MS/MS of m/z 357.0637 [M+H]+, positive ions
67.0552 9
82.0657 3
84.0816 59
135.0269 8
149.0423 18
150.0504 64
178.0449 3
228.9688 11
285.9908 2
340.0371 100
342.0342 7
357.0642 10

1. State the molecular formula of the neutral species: C15H21BrN2OS
2. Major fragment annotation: 340.0371 C15H19BrNOS+; 228.9688 C9H10BrS+; 178.0449 C10H10OS+; 150.0504 C9H10S+; 149.0423 C9H9S+; 135.0269 C8H7S+; 84.0816 C5H10N+; 67.0552 C5H7+
3. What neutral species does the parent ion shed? H3N (ammonia) to 340.0371
4. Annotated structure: Cc1cc(SCC(=O)NCC(N)C2CC2)c(C)cc1Br
5. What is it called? N-(2-amino-2-cyclopropylethyl)-2-[(4-bromo-2,5-dimethylphenyl)sulfanyl]acetamide
6. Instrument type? Bruker timsTOF Pro 2
7. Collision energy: stepped 20/40/60 eV
8. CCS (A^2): 170.1
